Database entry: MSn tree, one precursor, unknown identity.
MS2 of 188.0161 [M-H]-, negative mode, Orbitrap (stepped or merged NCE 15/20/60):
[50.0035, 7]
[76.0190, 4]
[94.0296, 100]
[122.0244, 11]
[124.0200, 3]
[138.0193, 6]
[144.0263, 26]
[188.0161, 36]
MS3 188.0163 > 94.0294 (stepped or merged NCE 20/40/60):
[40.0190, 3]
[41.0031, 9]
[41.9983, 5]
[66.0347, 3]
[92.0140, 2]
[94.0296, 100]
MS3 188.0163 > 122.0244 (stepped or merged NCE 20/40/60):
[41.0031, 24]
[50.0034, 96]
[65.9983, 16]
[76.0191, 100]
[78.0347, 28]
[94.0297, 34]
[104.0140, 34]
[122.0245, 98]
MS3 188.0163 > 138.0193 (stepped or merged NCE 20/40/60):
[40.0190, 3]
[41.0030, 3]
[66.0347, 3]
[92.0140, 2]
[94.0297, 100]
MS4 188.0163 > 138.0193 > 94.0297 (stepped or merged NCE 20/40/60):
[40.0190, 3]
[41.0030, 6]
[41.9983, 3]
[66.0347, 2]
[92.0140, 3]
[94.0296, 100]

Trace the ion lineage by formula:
C7H4F2NO3- -(C2F2O2)-> C5H4NO-
C7H4F2NO3- -(CF2O)-> C6H4NO2-
C7H4F2NO3- -(CF2)-> C6H4NO3- -(CO2)-> C5H4NO-
1. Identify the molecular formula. C7H5F2NO3
2. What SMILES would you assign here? O=C(O)c1cccc(OC(F)F)n1
3. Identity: 6-(Difluoromethoxy)picolinic acid
